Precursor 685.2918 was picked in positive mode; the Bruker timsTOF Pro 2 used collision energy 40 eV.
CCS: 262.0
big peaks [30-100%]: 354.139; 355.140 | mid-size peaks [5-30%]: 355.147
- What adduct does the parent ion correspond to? [2M+Na]+
- Formula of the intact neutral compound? C18H19F2N3O
